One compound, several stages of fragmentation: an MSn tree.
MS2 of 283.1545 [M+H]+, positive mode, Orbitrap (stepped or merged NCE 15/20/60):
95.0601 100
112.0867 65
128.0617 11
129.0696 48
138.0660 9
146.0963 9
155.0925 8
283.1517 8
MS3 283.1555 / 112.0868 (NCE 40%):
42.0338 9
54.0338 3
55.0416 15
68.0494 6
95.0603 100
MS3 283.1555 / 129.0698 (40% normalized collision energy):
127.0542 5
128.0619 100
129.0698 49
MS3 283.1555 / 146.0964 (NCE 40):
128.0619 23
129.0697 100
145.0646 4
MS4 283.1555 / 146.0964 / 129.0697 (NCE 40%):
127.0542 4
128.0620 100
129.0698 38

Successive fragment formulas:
C16H19N4O+, minus C11H9NO gives C5H10N3+
C16H19N4O+, minus C6H10N4O gives C10H9+
C16H19N4O+, minus C6H7N3O gives C10H12N+, minus H3N gives C10H9+
{"formula": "C16H18N4O", "smiles": "Cn1ccc(CNC(=O)N2C3CCC2c2ccccc23)n1"}
